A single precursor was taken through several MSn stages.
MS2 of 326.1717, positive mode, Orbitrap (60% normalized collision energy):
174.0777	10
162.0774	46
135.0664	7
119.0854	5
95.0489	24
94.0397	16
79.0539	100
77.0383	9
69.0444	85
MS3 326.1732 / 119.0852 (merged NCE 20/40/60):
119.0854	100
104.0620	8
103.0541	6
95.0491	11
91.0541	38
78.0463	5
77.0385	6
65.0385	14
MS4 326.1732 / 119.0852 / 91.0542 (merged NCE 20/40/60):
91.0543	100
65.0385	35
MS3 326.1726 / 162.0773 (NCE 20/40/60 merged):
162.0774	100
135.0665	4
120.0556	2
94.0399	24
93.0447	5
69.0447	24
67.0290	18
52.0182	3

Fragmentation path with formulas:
C16H20N7O+, minus C9H12N2O gives C7H8N5+
{"adduct": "[M+H]+", "formula": "C16H19N7O", "name": "rac-(1R,2R)-2-{[4-(1H-imidazol-1-yl)pyrimidin-2-yl]amino}-4-[(1H-pyrazol-1-yl)methyl]cyclopentan-1-ol", "smiles": "OC1CC(Cn2cccn2)CC1Nc1nccc(-n2ccnc2)n1"}
